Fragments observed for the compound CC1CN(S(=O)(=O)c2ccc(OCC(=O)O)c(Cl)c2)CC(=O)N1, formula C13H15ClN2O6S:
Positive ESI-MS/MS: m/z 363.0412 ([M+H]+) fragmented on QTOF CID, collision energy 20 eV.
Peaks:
ABUNDANT (30-100%): 248.962	335.047	363.042 | LESS ABUNDANT (5-30%): 113.071	306.020 | LOW ABUNDANCE (0-5%): 97.076	142.990
